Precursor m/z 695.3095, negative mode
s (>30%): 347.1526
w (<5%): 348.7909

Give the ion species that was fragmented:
[2M-H]-
Neutral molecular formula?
C20H20N4O2
Ion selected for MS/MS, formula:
C40H39N8O4-
MS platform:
Bruker timsTOF Pro 2
Energy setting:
20 eV
